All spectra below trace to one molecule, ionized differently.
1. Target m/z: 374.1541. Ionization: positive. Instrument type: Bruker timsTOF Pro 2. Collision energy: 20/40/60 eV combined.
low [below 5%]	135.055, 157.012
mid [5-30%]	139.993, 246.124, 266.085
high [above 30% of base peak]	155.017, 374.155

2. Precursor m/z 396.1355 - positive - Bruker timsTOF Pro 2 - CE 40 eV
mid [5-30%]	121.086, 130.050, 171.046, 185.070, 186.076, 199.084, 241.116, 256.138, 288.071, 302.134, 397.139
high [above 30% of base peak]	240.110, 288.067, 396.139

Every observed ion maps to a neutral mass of 373.1468 from 374.1541 as [M+H]+; 373.1463 from 396.1355 as [M+Na]+.
Based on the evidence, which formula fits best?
C19H23N3O3S
Assign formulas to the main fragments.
from the [M+H]+ precursor, 266.085 C13H16NO3S+; 246.124 C13H16N3O2+; 155.017 C7H7O2S+; 135.055 C7H7N2O+
Proposed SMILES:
COc1cc(C)sc1C(=O)N1CCCC(C(=O)Nc2ccc(C)cn2)C1
